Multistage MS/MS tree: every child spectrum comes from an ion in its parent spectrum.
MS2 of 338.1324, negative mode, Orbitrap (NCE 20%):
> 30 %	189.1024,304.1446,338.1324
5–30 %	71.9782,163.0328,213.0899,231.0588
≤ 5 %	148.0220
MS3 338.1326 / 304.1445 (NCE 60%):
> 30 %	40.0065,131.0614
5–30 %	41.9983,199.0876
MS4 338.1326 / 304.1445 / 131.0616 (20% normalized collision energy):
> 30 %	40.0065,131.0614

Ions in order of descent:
C19H20N3OS-, minus H2S gives C19H18N3O-
Precursor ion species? [M-H]-
Q: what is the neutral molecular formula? C19H21N3OS
Identified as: N-benzyl-2-{[2-(4-methylphenyl)cyclopropyl]carbonyl}hydrazinecarbothioamide
Inferred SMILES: Cc1ccc(C2CC2C(=O)NNC(=S)NCc2ccccc2)cc1
